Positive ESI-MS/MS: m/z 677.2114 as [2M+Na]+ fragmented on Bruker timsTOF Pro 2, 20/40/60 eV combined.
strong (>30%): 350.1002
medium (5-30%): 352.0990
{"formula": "C16H19F2NO2S", "precursor_ion": "C32H38F4N2NaO4S2+"}
